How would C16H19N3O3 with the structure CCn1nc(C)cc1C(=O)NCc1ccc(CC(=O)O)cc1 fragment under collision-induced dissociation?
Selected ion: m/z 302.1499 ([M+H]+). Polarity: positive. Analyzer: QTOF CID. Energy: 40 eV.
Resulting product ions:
77.0391 6 C6H5+
79.0548 7 C6H7+
105.0702 35 C8H9+
107.0495 100 C7H7O+
109.0400 29 C5H5N2O+
111.0920 7 C6H11N2+
131.0495 9 C9H7O+
149.0599 73 C9H9O2+
CCS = 163.7
